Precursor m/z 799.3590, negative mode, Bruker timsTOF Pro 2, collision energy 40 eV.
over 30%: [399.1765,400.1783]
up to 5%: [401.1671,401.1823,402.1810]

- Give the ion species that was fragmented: [2M-H]-
- What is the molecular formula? C22H28N2O3S
- Canonical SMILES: CC(=O)NCc1ccc(S(=O)(=O)NCC2(c3ccccc3)CCCCC2)cc1
